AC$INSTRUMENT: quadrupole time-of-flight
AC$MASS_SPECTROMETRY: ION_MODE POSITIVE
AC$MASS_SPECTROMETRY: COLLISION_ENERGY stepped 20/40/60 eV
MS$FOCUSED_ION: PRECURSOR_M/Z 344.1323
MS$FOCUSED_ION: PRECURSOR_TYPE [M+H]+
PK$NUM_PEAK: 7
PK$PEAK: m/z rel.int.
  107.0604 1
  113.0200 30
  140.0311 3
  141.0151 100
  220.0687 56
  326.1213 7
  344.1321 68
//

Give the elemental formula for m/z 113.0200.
C6H3F2+
What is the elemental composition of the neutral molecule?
C17H15F2N5O
Structural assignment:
Cc1cc(C)nc(-n2nc(C)cc2NC(=O)c2ccc(F)cc2F)n1
